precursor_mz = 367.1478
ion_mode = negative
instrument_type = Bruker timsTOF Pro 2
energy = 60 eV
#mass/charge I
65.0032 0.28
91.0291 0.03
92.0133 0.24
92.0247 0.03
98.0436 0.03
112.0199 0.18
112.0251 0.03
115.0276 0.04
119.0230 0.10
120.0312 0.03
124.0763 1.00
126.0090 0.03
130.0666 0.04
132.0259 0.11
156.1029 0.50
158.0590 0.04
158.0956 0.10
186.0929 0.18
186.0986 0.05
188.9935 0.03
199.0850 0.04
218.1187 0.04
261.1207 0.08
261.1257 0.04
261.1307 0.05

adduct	[M+HCOO]-
formula	C14H21F3N2O3
rdbe	4
groups	amide, methoxy, pyrrolidine, trifluoromethyl
smiles	O=C(N1CC(C(N)=O)C(C(F)(F)F)C1)C1(OC)CCCCC1
